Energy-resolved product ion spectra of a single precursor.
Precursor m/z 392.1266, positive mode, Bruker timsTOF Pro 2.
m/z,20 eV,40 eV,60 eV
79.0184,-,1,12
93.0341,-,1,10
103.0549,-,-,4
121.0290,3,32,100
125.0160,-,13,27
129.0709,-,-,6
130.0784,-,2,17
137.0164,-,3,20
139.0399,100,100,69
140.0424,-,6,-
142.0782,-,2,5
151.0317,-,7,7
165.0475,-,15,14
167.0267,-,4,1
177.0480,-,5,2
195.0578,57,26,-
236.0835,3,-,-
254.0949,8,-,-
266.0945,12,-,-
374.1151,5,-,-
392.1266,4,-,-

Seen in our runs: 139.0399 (C7H7O3+) tops the low-energy scan, 121.0290 (C7H5O2+) tops the high-energy scan.
Q: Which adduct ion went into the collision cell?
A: [M+H]+
Q: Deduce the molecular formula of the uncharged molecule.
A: C20H22ClNO5
Q: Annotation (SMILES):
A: Cc1oc(CN(C)C(=O)C2(c3ccc(Cl)cc3)CCOCC2)cc1C(=O)O
Q: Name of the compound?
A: 5-({1-[4-(4-chlorophenyl)oxan-4-yl]-N-methylformamido}methyl)-2-methylfuran-3-carboxylic acid
